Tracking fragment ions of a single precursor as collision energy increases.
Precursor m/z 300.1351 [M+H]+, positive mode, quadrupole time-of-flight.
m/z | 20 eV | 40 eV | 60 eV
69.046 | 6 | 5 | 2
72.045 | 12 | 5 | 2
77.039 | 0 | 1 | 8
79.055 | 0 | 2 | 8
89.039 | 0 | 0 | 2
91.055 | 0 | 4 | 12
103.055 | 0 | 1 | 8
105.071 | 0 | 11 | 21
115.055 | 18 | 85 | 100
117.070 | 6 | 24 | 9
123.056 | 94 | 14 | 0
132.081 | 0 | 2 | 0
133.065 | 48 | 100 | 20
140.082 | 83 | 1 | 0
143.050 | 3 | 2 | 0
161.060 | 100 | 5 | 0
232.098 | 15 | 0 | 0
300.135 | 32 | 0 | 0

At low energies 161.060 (C10H9O2+) dominates the spectrum; 115.055 (C9H7+) does so at high energies.
Empirical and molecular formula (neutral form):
C16H17N3O3
What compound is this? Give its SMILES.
O=C(CCn1cccn1)NC1CC(C(=O)O)c2ccccc21
